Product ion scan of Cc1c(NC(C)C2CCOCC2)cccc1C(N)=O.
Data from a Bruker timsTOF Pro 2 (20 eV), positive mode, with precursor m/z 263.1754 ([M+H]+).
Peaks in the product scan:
151.087 , 1.00
113.097 , 0.58
108.081 , 0.45
95.086 , 0.32
263.176 , 0.09
69.071 , 0.04
83.086 , 0.03
71.050 , 0.03
134.061 , 0.03
93.058 , 0.02
CCS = 164.4
